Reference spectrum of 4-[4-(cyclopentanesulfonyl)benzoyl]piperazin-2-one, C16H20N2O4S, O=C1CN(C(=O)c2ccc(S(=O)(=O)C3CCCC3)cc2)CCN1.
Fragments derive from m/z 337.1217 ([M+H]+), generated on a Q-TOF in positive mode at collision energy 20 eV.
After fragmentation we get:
337.1218 = 46; 309.1263 = 21; 280.1004 = 38; 253.0458 = 5;
251.0487 = 100; 237.0583 = 18; 212.0407 = 3; 209.0159 = 3
